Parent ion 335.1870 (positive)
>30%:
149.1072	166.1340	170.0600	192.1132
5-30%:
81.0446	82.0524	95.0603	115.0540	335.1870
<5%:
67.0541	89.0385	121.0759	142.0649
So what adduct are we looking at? [M+H]+. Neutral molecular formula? C20H22N4O. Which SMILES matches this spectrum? O=C(c1ccc(-c2ccccc2)[nH]1)N1CCC(Cc2ncc[nH]2)CC1. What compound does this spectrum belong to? 4-[(1H-imidazol-2-yl)methyl]-1-(5-phenyl-1H-pyrrole-2-carbonyl)piperidine. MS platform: Orbitrap ID-X, MSn scans merged into one pseudo-MS2. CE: stepped or merged NCE 20/30/40/60.
